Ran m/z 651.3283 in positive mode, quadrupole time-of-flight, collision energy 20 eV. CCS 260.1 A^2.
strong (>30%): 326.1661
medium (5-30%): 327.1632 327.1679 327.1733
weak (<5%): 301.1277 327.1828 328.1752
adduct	[2M+H]+
formula	C19H20FN3O
